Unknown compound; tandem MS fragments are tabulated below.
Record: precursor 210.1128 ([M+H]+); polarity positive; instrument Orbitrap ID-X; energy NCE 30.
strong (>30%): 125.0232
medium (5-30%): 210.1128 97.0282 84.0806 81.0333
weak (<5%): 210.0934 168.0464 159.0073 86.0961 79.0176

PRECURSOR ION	C11H16NO3+
FRAGMENTS	125.0232 C6H5O3+, 97.0282 C5H5O2+, 84.0806 C5H10N+, 81.0333 C5H5O+, 79.0176 C5H3O+
NEUTRAL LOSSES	C5H11N (piperidine) to 125.0232
DIAGNOSTIC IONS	84.0806 = tetrahydropyridinium (piperidine type)
FORMULA	C11H15NO3
RDBE	5
GROUPS	carboxylic acid; tertiary amine; piperidine; furan
SMILES	O=C(O)c1ccc(CN2CCCCC2)o1
